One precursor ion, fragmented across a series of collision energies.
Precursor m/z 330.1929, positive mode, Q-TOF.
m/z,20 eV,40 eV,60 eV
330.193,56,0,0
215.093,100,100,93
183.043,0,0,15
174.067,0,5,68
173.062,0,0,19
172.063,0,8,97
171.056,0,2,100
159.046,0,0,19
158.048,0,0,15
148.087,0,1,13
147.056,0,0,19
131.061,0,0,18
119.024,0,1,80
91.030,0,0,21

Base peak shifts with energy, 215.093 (C11H11N4O+) first, then 171.056 (C10H7N2O+) at the top of the ramp.
Question: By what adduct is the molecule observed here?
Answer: [M+H]+
Question: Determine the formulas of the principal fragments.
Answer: 215.093 C11H11N4O+, 174.067 C9H8N3O+, 171.056 C10H7N2O+, 148.087 C8H10N3+, 147.056 C8H7N2O+, 119.024 C6H3N2O+, 91.030 C5H3N2+
Question: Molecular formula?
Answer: C17H23N5O2
Question: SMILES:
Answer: Cc1cc(C)n(-c2ccc(NC(=O)NCC3CCCC3O)cn2)n1
Question: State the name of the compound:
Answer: 1-[6-(3,5-dimethyl-1H-pyrazol-1-yl)pyridin-3-yl]-3-[(2-hydroxycyclopentyl)methyl]urea
